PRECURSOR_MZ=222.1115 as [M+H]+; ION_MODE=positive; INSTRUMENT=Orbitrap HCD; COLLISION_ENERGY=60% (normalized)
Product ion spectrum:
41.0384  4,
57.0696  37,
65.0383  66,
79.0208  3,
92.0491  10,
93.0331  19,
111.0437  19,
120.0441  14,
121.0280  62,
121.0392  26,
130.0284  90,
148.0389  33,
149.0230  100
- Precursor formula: C12H16NO3+
- To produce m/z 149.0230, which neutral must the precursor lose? C4H11N
- Anyone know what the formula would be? C12H15NO3
- Sum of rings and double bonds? 6
- Which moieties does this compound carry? carboxylic acid; amide; benzene ring
- Which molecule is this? 2-(tert-butylcarbamoyl)benzoic acid
- 2D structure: CC(C)(C)NC(=O)c1ccccc1C(=O)O
